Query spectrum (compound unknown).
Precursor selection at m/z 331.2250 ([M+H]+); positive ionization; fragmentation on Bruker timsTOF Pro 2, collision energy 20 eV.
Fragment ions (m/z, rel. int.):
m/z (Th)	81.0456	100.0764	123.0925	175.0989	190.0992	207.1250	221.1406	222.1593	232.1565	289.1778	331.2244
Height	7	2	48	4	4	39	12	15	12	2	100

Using [M+H]+, the arithmetic 331.2250 - 1.0073 gives 330.2177 Da for M.
Candidate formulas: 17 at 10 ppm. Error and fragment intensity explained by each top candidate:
C14H27FN6O2 -0.7 ppm, 53%
C15H31N4O2P -2.2 ppm, 62%
C17H26N6O +2.8 ppm, 100%
C17H34N2S2 +4.2 ppm, 75%
C16H30N2O5 +6.8 ppm, 95%
Final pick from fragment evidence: C17H26N6O, at +2.8 ppm, RDBE 8.
So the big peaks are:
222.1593 C12H20N3O+, loss of C5H7N3
221.1406 C11H17N4O+, loss of C6H10N2
207.1250 C10H15N4O+, loss of C7H12N2
123.0925 C7H11N2+, loss of C10H16N4O
81.0456 C4H5N2+, loss of C13H22N4O
Fragment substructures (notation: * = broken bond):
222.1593 *C1CC(OC)CN1Cc1ccnn1C(C)C
221.1406 *CN1CC(OC)CC1c1nc(C2CC2)n[nH]1
207.1250 *N1CC(OC)CC1c1nc(C2CC2)n[nH]1
123.0925 *Cc1ccnn1C(C)C
Taken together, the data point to COC1CC(c2nc(C3CC3)n[nH]2)N(Cc2ccnn2C(C)C)C1 (C17H26N6O).
Isomeric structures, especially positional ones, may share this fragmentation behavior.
